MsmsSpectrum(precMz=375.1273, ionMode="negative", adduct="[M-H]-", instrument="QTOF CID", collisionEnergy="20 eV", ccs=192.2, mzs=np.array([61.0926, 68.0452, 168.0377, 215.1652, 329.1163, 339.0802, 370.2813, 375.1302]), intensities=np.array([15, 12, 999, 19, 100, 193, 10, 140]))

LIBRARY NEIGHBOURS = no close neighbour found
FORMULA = C18H18F2N4O3
GROUPS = amide, methoxy, benzene ring, pyridine
SMILES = COc1ccc(CCNC(=O)c2ccc3nnc(C(F)F)n3c2)cc1OC
